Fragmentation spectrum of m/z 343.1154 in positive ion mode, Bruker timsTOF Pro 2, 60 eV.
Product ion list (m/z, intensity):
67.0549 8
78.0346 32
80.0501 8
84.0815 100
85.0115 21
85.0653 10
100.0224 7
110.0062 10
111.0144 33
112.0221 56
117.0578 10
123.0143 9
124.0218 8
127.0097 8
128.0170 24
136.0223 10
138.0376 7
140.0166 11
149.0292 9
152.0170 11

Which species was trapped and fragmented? [M+H]+
Based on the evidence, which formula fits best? C15H22N2O3S2
Structure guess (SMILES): O=S(=O)(c1ccc(SCC2CCCO2)nc1)N1CCCCC1
Compound: 2-{[(oxolan-2-yl)methyl]sulfanyl}-5-(piperidine-1-sulfonyl)pyridine
